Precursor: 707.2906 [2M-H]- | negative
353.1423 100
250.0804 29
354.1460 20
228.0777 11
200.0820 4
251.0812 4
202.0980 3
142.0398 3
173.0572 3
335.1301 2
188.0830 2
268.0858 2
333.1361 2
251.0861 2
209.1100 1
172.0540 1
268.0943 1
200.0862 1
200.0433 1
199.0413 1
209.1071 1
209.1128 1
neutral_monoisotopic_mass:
354.1492
So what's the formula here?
C19H19FN4O2
Annotate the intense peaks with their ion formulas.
353.1423 C19H18FN4O2-, 228.0777 C12H10N3O2-, 202.0980 C11H12N3O-, 200.0820 C11H10N3O-, 142.0398 C8H4N3-
Count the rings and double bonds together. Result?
12
Any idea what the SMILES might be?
CCN(CC(=O)NCc1ccc(F)cc1)C(=O)c1ccc2[nH]cnc2c1
Instrument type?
Bruker timsTOF Pro 2
Which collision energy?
60 eV
CCS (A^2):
252.5
